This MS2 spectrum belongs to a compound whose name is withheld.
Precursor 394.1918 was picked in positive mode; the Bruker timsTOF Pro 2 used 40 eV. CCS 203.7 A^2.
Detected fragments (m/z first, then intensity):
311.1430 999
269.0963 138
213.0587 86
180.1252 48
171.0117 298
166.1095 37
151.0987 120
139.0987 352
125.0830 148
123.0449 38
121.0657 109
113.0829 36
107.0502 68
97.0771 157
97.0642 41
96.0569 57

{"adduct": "[M+H]+", "formula": "C18H27N5O3S", "groups": "tertiary amine; sulfonamide; benzene ring; piperazine", "smiles": "Cc1nc(CN2CCN(S(=O)(=O)c3ccc(OC(C)C)c(C)c3)CC2)n[nH]1"}
